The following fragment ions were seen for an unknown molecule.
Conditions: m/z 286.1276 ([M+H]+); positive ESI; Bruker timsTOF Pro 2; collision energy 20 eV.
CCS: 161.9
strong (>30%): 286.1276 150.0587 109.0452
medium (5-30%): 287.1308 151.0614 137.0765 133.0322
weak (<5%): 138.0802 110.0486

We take [M+H]+, so the intact neutral weighs 286.1276 - 1.0073 = 285.1203 Da.
Of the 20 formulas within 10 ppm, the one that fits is C14H20FNO2S (+1.6 ppm, RDBE 5).
Taking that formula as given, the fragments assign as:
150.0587 C5H12NO2S+, loss of C9H9F
137.0765 C9H10F+, loss of C5H11NO2S
133.0322 C5H9O2S+, loss of C9H12FN
109.0452 C7H6F+, loss of C7H15NO2S; fluorobenzyl
Final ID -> O=S1(=O)CCCC1CNC(C)Cc1ccccc1F | C14H20FNO2S
